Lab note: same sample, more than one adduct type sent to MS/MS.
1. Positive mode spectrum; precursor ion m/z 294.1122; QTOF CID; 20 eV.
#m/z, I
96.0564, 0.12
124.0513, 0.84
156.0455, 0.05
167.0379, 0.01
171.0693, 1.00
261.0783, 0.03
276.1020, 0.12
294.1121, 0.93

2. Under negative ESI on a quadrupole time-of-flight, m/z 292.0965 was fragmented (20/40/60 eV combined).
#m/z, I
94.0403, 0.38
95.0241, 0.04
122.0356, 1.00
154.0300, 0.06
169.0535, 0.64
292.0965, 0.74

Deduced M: 293.1049 from 294.1122 as [M+H]+; 293.1038 from 292.0965 as [M-H]-.
1. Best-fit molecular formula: C13H16ClN5O
2. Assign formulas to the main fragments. from the [M-H]- precursor, 169.0535 C8H10ClN2-, 122.0356 C5H4N3O-, 94.0403 C4H4N3-
3. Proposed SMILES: c1(N(C)C)ccc(Cl)cc1NC(=O)CCc1nnc[nH]1
